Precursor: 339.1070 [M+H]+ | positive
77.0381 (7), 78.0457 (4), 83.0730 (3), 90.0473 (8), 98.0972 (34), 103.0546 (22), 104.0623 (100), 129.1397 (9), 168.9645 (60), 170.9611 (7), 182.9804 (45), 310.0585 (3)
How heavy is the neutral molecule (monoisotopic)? 338.0994. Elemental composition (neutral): C16H23BrN2O. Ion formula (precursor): C16H24BrN2O+. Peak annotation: 182.9804 C8H8Br+, 168.9645 C7H6Br+, 104.0623 C8H8+, 103.0546 C8H7+, 98.0972 C6H12N+. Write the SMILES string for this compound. CNCC1CCCN(C(=O)CCc2ccccc2Br)C1. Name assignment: 3-(2-bromophenyl)-1-{3-[(methylamino)methyl]piperidin-1-yl}propan-1-one. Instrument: Bruker timsTOF Pro 2. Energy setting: 60 eV. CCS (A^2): 163.6.
